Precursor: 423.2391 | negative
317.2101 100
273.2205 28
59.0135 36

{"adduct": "[M+HCOO]-", "formula": "C22H34O5", "diagnostic_ions": "59.0135 = acetate or sugar cross-ring ion", "class": "Lipids and lipid-like molecules > Prenol lipids > Diterpenoids", "smiles": "CC(=O)OC1C(=O)C(C)=C(CCC(C)CC(=O)O)C2(C)CCCC(C)(C)C12", "instrument": "Orbitrap ID-X", "collision_energy": "NCE 30%"}
